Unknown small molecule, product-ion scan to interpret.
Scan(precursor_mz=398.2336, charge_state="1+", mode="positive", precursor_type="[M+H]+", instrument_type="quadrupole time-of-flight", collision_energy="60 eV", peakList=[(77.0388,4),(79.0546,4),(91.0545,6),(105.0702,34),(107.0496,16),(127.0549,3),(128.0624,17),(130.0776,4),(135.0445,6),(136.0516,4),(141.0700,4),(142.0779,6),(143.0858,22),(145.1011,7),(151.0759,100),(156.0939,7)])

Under [M+H]+, neutral M equals 398.2336 - 1.0073 = 397.2263 Da.
Candidates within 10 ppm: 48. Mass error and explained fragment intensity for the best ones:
C17H31N7O2S +0.8 ppm, 100%
C24H31NO4 +2.6 ppm, 100%
C18H32N5O3P +5.2 ppm, 100%
C17H28FN7O3 +6.4 ppm, 100%
C19H29F2N5O2 -6.6 ppm, 100%
Result: C24H31NO4 (+2.6 ppm, RDBE 10). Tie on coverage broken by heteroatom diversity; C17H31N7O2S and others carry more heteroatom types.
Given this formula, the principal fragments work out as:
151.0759 C9H11O2+, loss of C15H21NO2
143.0858 C11H11+, loss of C13H21NO4
128.0624 C10H8+, loss of C14H24NO4
107.0496 C7H7O+, loss of C17H25NO3; hydroxybenzyl
105.0702 C8H9+, loss of C16H23NO4
Suggested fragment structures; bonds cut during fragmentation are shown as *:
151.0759 *Cc1ccc(OC)c(OC)c1
Hit: 3-(3,4-dimethoxyphenyl)-N-{[4-(4-methylphenyl)oxan-4-yl]methyl}propanamide, C24H31NO4, COc1ccc(CCC(=O)NCC2(c3ccc(C)cc3)CCOCC2)cc1OC
